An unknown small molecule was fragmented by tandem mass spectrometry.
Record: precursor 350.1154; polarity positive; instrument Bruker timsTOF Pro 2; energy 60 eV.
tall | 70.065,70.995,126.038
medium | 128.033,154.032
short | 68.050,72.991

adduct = [M+H]+
formula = C14H18F3N3O2S
smiles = CCc1nc(CC(=O)N2CCCC2C(=O)NCC(F)(F)F)cs1
name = 1-[2-(2-ethyl-1,3-thiazol-4-yl)acetyl]-N-(2,2,2-trifluoroethyl)pyrrolidine-2-carboxamide
